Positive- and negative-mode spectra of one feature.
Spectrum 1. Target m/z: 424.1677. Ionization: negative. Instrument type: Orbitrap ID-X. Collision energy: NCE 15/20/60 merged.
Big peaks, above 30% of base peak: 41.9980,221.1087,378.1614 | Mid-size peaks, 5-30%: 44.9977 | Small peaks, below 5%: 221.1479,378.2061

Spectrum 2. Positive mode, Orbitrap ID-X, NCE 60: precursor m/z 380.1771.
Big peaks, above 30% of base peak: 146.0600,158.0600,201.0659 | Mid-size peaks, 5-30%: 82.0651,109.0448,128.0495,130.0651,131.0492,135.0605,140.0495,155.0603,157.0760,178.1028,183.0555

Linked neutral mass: 379.1695 from 424.1677 as [M+HCOO]-, 379.1698 from 380.1771 as [M+H]+
Formula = C22H22FN3O2
Fragments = from the [M+HCOO]- precursor, 378.1614 C22H21FN3O2-, 41.9980 CNO-
Smiles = O=C(NCc1c[nH]c(=O)c2ccccc12)N1CCCCC1c1ccc(F)cc1
